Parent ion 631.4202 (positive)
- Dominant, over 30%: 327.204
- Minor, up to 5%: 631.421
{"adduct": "[2M+Na]+", "neutral_mass": "304.2151", "formula": "C18H28N2O2", "instrument": "Bruker timsTOF Pro 2", "collision_energy": "20/40/60 eV combined", "ccs": "243.3"}
